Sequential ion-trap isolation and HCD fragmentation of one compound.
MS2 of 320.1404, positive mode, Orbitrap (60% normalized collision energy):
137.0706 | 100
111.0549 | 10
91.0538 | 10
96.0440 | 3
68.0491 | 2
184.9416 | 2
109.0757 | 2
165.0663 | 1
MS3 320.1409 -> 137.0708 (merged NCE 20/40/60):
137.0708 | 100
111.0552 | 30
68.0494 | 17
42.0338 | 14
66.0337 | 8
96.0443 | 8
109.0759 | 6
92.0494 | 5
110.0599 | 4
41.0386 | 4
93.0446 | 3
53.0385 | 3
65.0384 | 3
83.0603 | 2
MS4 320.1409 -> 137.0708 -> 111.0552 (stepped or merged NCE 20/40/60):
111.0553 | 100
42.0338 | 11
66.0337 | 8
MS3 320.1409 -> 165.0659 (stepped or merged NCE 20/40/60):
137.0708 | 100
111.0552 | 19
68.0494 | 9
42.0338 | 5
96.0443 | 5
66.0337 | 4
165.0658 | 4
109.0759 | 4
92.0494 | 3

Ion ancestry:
C16H19FN3O3+ -(C9H10FNO2)-> C7H9N2O+ -(C2H2)-> C5H7N2O+
C16H19FN3O3+ -(C8H10FNO)-> C8H9N2O2+
adduct: [M+H]+
formula: C16H18FN3O3
smiles: Cc1ccc(=O)n(C(C)C(=O)NCCOc2ccc(F)cc2)n1
